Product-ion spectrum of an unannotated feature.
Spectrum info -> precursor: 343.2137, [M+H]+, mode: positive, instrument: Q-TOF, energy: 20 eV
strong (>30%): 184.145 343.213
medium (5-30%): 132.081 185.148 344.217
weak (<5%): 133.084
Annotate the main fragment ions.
184.145 C9H18N3O+, 132.081 C9H10N+
Best-fit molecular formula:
C19H26N4O2
Equivalents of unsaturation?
9
Please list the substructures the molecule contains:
amide; lactam; secondary amine; benzene ring; piperidine; piperazine
Please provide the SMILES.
O=C(C1Cc2ccccc2CN1)N1CCCC(N2CCNCC2=O)C1
